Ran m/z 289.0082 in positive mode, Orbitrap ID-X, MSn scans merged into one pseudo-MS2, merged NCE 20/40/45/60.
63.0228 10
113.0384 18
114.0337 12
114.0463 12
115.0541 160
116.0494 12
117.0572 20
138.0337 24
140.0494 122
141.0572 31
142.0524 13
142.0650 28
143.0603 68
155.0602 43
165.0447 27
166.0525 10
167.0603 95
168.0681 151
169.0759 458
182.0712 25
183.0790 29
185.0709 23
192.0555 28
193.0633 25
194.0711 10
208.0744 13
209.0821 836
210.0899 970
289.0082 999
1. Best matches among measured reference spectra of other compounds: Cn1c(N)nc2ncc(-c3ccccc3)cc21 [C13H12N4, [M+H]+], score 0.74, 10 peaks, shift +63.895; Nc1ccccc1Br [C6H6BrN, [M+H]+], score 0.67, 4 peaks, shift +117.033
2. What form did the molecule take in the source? [M+H]+
3. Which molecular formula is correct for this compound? C12H9BrN4
4. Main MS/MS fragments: 210.0899 C12H10N4+; 209.0821 C12H9N4+
5. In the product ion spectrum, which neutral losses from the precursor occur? Br (a bromine radical) to 210.0899, BrH (hydrogen bromide) to 209.0821
6. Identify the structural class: Organoheterocyclic compounds > Indoles and derivatives
7. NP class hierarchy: Alkaloids; Histidine alkaloids
8. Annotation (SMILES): c1cc(-c2c[nH]c3ccc(Br)cc23)nc(N)n1
9. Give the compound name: 4-(5-bromo-1H-indol-3-yl)pyrimidin-2-amine
10. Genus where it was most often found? Aplidium
